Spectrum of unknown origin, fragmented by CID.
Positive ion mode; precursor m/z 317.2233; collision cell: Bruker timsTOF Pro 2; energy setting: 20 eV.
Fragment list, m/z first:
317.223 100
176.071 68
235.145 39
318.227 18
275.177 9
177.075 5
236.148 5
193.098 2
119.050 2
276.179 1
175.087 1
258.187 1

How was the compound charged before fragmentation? [M+H]+. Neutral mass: 316.2151. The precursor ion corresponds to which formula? C19H29N2O2+. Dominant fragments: 275.177 C16H23N2O2+, 235.145 C13H19N2O2+, 176.071 C10H10NO2+. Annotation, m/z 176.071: C10H10NO2+. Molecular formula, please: C19H28N2O2. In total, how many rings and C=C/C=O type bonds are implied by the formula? 7. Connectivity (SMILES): C(=O)(c1cccc(CNC(C)=O)c1)N(C(C)C)C1CC(C)(C)C1.
